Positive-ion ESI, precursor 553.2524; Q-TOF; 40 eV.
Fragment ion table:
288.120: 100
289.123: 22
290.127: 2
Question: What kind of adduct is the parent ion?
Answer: [2M+Na]+
Question: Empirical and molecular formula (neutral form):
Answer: C14H19NO4
